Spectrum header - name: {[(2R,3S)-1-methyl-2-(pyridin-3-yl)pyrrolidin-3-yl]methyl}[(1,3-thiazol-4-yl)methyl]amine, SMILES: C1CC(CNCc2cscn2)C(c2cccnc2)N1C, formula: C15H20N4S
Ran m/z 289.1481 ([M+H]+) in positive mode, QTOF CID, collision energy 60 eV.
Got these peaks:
132.0808 0.06 C9H10N+
130.0660 0.26 C9H8N+
120.0815 0.25 C8H10N+
117.0579 0.33 C8H7N+
115.0540 0.03 C9H7+
103.0544 0.04 C8H7+
98.0062 1.00 C4H4NS+
92.0494 0.05 C6H6N+
84.0806 0.04 C5H10N+
80.0496 0.06 C5H6N+
70.9952 0.26
CCS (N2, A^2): 163.3
